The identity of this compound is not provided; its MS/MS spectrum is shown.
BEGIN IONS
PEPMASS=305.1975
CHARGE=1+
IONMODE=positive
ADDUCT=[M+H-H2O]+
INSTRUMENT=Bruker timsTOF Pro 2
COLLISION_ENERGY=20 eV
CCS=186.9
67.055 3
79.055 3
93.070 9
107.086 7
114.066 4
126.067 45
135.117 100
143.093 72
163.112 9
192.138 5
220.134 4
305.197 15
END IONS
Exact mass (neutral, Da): 322.2005. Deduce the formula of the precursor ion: C16H25N4O2+. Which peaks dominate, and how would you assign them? 143.093 C5H11N4O+; 135.117 C10H15+; 126.067 C5H8N3O+. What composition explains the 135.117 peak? C10H15+. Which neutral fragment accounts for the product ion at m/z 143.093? C11H14O. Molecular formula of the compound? C16H26N4O3. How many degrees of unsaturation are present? 6. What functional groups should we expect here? amide, alcohol, aniline nitrogen. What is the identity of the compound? 3-cyclohexyl-N-{[3-(dimethylamino)-1,2,4-oxadiazol-5-yl]methyl}-3-hydroxycyclobutane-1-carboxamide. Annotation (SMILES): CN(C)c1noc(CNC(=O)C2CC(O)(C3CCCCC3)C2)n1.
